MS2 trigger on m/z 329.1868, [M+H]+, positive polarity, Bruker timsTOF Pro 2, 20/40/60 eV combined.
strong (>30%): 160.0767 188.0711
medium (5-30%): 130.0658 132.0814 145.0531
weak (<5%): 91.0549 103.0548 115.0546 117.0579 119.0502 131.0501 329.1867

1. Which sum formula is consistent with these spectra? C19H24N2O3
2. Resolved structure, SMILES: O=C(CN1CCc2ccccc2C1=O)N1CCC2(CCCOC2)C1
